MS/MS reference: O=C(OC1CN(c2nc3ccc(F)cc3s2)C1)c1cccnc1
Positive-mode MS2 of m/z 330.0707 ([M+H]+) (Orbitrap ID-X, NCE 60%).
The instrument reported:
```
MZ = 78.034; height = 137
MZ = 106.029; height = 119
MZ = 124.039; height = 83
MZ = 127.001; height = 271
MZ = 154.012; height = 167
MZ = 166.012; height = 117
MZ = 167.020; height = 673
MZ = 168.015; height = 81
MZ = 180.028; height = 770
MZ = 190.012; height = 104
MZ = 197.018; height = 83
MZ = 207.039; height = 999
```
